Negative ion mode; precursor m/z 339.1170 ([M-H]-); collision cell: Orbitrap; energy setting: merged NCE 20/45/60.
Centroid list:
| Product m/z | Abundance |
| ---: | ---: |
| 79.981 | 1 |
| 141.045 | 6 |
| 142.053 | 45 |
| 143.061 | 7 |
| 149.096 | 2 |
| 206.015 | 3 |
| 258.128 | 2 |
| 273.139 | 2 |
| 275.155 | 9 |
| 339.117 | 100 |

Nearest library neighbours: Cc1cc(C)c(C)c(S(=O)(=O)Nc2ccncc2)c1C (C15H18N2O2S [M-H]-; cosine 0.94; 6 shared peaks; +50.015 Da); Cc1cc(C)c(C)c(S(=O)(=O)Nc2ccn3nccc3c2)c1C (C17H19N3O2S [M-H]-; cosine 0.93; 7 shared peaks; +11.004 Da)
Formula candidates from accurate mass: C19H20N2O2S (-0.8 ppm), C13H23Cl2FN4O (+2.9 ppm), C21H21ClO2 (+3.7 ppm), C20H21O3P (+4.2 ppm), C10H20F4N2O6 (-4.3 ppm); 35 CHNOPSFCl formulas within 5 ppm
Formula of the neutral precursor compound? C19H20N2O2S
Write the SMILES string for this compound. Cc1cc(C)c(C)c(S(=O)(=O)Nc2cnc3ccccc3c2)c1C
